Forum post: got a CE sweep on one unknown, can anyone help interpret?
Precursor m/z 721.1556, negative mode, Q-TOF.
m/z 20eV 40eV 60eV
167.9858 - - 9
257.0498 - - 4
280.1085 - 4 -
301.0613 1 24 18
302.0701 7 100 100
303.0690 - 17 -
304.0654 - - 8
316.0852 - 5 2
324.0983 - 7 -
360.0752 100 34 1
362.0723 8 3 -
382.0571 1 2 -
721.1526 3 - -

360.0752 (C17H15ClN3O4-) is most intense at low collision energy but is overtaken by 302.0701 (C15H13ClN3O2-) at high collision energy.
1. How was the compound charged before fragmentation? [2M-H]-
2. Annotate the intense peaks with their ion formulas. 360.0752 C17H15ClN3O4-, 302.0701 C15H13ClN3O2-
3. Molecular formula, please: C17H16ClN3O4
4. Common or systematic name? 2-[2-chloro-4-(5,6,7,8-tetrahydroquinazoline-6-amido)phenoxy]acetic acid
5. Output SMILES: c1ncnc2c1CC(C(=O)Nc1ccc(OCC(=O)O)c(Cl)c1)CC2
